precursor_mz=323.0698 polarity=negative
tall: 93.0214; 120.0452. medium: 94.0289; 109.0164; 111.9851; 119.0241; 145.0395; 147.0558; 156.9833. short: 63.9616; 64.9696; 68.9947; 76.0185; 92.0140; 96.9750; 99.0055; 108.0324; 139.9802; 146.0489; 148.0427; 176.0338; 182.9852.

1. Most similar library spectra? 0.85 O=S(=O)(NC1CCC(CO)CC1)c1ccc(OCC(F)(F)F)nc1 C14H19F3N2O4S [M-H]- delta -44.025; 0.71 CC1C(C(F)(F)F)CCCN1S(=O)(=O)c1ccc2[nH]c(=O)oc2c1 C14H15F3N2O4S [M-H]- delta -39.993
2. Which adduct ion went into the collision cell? [M-H]-
3. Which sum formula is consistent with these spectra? C12H15F3N2O3S
4. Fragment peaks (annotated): 156.9833 C5H3NO3S-, 94.0289 C5H4NO-, 93.0214 C5H3NO-
5. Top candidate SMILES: O=S(=O)(NC1CCCC1)c1ccc(OCC(F)(F)F)nc1
6. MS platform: Bruker timsTOF Pro 2
7. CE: 60 eV
8. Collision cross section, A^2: 171.9
